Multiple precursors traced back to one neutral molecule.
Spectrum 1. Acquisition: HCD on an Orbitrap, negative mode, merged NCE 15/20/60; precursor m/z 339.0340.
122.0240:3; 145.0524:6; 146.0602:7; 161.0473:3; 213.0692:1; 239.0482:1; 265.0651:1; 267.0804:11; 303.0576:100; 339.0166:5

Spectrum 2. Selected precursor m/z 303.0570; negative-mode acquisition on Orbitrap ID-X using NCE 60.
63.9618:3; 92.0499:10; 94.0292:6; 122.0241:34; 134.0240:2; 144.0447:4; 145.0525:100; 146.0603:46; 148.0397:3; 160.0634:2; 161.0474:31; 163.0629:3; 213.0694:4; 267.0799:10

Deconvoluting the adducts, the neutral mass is 304.0646 from 339.0340 as [M+Cl]-; 304.0643 from 303.0570 as [M-H]-.
{"formula": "C12H17ClN2O3S", "fragments": "from the [M+Cl]- precursor, 303.0576 C12H16ClN2O3S-; 267.0804 C12H15N2O3S-", "smiles": "CC(C)NS(=O)(=O)c1ccc(NC(=O)C(C)Cl)cc1"}
